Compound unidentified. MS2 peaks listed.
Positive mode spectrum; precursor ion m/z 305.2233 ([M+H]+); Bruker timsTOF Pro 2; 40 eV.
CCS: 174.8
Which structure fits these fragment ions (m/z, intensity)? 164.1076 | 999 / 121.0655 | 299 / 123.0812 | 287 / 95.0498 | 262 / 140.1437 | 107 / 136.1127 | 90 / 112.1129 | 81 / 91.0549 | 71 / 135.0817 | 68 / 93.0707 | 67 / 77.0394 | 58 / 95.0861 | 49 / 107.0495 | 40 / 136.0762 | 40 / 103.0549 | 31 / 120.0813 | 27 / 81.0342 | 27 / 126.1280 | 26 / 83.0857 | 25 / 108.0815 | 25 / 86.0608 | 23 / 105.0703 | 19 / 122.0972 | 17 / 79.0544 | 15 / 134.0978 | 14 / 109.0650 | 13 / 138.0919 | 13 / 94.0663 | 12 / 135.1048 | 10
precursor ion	C18H29N2O2+
formula	C18H28N2O2
smiles	CC(C(=O)N(C)C1CCCCC1)N1CCCc2occc2C1
